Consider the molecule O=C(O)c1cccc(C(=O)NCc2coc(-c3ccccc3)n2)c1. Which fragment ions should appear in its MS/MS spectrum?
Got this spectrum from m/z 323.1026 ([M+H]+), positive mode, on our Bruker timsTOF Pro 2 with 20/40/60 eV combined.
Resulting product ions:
77.040	11	C6H5+
103.055	100
121.029	31	C7H5O2+
130.066	26	C9H8N+
149.024	80	C8H5O3+
157.077	20	C10H9N2+
158.061	75	C10H8NO+
323.103	42	C18H15N2O4+
